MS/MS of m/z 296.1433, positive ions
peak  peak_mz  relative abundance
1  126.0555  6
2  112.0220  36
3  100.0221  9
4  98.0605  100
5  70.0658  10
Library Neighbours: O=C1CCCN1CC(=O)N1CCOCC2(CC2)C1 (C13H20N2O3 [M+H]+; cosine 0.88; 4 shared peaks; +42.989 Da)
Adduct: [M+H]+
Candidate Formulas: C14H21N3O2S (+2.0 ppm), C12H26NO3PS (-3.7 ppm), C10H21N3O7 (-6.5 ppm), C6H17F4N7O2 (-6.6 ppm), C16H19F2NO2 (-8.0 ppm); 22 CHNOPSFCl formulas within 10 ppm
Formula: C14H21N3O2S
Precursor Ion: C14H22N3O2S+
Name: 2-(2-oxopyrrolidin-1-yl)-N-(propan-2-yl)-N-[2-(1,3-thiazol-2-yl)ethyl]acetamide
Smiles: CC(C)N(CCc1nccs1)C(=O)CN1CCCC1=O
Instrument: Bruker timsTOF Pro 2
Collision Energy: 40 eV
Ccs: 162.1
